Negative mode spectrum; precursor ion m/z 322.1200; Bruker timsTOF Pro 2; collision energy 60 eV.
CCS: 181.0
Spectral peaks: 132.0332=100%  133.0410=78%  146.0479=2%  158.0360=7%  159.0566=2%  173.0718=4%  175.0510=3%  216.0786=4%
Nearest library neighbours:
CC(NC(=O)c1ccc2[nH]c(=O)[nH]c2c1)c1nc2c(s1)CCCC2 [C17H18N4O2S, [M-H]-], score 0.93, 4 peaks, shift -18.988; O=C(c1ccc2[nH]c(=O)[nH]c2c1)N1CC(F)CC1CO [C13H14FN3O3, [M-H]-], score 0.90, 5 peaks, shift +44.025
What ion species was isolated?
[M-H]-
Which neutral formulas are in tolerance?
C18H17N3O3 (+0.9 ppm), C12H23Cl2N5O (-2.1 ppm), C10H21F4N3O2S (-5.5 ppm), C18H17F4N (-7.5 ppm), C14H13N9O (+9.2 ppm); 44 CHNOPSFCl formulas within 10 ppm
Assigned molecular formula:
C18H17N3O3
Fragment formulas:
216.0786 C11H10N3O2-; 158.0360 C8H4N3O-; 133.0410 C7H5N2O-; 132.0332 C7H4N2O-
What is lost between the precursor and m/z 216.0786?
C7H6O
Q: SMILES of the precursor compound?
c1ccc2c(c1)CN(C(=O)c1ccc3[nH]c(=O)[nH]c3c1)C(C)CO2
What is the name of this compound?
5-(3-methyl-2,3,4,5-tetrahydro-1,4-benzoxazepine-4-carbonyl)-2,3-dihydro-1H-1,3-benzodiazol-2-one
